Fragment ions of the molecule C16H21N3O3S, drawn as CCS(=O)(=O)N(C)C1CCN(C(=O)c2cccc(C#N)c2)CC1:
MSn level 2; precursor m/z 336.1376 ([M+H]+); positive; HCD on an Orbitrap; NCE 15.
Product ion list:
30-100%	213.102 [C13H13N2O+]
5-30%	130.029 [C8H4NO+]; 167.054; 336.137 [C16H22N3O3S+]
